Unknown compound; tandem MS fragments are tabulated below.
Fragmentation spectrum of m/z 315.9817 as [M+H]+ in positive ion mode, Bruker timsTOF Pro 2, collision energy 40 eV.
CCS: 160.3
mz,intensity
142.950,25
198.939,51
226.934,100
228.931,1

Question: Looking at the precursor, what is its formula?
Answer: C11H11BrNO5+
Question: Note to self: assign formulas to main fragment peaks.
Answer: 226.934 C8H4BrO3+, 198.939 C7H4BrO2+, 142.950 C5H4Br+
Question: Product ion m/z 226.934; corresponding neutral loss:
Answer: C3H7NO2
Question: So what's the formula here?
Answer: C11H10BrNO5
Question: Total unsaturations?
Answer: 7
Question: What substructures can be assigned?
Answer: carboxylic acid; amide; benzene ring; aryl bromide
Question: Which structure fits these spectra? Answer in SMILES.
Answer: CC(NC(=O)c1cc(Br)c2c(c1)OCO2)C(=O)O
